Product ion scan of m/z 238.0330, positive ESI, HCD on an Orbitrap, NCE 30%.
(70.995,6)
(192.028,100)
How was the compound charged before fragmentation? [M+H]+
Which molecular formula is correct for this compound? C11H8FNO2S
Identify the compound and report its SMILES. O=C(O)Cc1csc(-c2ccccc2F)n1
